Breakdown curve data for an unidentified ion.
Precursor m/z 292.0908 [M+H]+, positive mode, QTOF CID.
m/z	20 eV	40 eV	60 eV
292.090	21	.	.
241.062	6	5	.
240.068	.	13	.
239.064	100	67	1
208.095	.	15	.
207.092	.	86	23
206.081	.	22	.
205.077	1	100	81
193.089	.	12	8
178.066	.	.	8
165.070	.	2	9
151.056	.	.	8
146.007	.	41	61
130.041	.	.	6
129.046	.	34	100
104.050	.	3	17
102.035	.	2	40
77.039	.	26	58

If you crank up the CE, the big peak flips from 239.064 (C14H11N2S+) to 129.046 (C8H5N2+).
1. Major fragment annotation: 239.064 C14H11N2S+, 207.092 C14H11N2+, 205.077 C14H9N2+, 146.007 C8H4NS+, 129.046 C8H5N2+, 77.039 C6H5+
2. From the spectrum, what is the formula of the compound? C17H13N3S
3. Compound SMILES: c1cccc2c(SCCC#N)nnc(-c3ccccc3)c12
